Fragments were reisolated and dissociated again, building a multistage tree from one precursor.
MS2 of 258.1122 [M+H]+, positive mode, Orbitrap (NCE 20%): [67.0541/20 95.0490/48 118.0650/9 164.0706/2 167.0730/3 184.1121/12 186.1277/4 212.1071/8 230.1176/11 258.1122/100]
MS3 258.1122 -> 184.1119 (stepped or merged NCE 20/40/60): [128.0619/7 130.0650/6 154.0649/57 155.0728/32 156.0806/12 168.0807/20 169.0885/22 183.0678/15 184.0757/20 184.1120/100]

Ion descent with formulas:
C15H16NO3+ -(C2H2O3)-> C13H14N+
Question: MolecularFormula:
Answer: C15H15NO3
Question: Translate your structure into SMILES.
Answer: O=C(O)C1CN(C(=O)C2CC23CC3)c2ccccc21
